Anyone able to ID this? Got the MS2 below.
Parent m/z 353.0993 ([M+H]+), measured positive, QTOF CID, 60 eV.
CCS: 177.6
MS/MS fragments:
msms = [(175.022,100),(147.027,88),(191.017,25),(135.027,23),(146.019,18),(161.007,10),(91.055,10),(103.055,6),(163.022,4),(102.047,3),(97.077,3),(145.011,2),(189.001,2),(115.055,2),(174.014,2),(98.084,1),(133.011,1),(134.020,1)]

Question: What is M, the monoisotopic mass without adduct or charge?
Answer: 352.0915
Question: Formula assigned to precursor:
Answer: C16H21N2O3S2+
Question: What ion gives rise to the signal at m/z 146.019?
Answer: C9H6S+
Question: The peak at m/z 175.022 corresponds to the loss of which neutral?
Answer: C6H14N2O2S
Question: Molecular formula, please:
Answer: C16H20N2O3S2
Question: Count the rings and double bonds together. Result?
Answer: 8
Question: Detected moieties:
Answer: amide, secondary amine, benzene ring, piperazine, thiophene
Question: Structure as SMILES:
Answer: CC1CNCCN1C(=O)c1sc2ccccc2c1CS(C)(=O)=O
